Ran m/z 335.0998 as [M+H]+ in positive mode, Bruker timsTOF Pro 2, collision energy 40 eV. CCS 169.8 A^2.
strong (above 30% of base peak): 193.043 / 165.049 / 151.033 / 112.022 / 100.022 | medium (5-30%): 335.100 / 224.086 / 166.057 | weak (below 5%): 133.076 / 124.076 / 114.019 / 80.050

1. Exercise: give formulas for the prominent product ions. 193.043 C9H9N2OS+, 165.049 C8H9N2S+, 151.033 C7H7N2S+, 112.022 C5H6NS+, 100.022 C4H6NS+
2. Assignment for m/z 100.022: C4H6NS+
3. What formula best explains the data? C15H18N4OS2
4. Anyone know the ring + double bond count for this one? 9
5. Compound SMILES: Cc1cn2c(CCC(=O)N(C)CCc3nccs3)csc2n1
